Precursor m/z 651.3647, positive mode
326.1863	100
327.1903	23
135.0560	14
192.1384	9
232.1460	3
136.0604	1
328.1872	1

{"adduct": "[2M+H]+", "neutral_mass": "325.1790", "formula": "C19H23N3O2", "smiles": "O=C(c1n[nH]c2c1CCC2)N1CCCC(COc2ccccc2)C1", "instrument": "Bruker timsTOF Pro 2", "collision_energy": "20/40/60 eV combined", "ccs": "247.5"}
